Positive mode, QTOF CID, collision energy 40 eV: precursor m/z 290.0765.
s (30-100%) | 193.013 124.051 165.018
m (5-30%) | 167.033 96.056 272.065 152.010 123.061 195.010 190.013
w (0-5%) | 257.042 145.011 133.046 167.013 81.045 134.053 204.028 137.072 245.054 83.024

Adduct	[M+H]+
Formula	C14H12FN3OS
Smiles	Cc1c(C(=O)Nc2ccn(C)n2)sc2cccc(F)c12
